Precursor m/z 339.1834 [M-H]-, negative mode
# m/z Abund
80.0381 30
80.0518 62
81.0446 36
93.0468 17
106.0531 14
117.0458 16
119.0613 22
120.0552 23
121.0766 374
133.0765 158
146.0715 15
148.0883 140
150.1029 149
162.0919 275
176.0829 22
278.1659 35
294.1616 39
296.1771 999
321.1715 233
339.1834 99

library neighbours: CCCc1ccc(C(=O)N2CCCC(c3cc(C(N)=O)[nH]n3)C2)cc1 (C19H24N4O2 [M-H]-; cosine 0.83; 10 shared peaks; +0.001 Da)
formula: C19H24N4O2
smiles: CC(C)c1ccc(C(=O)N2CCCC(c3cc(C(N)=O)[nH]n3)C2)cc1
instrument: Bruker timsTOF Pro 2
collision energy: 40 eV
ccs: 190.5
